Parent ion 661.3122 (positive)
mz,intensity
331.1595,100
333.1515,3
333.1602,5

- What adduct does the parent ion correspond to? [2M+H]+
- Neutral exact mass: 330.1514
- What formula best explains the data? C17H22N4OS
- Instrument: Bruker timsTOF Pro 2
- Collision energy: 20 eV
- CCS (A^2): 246.4
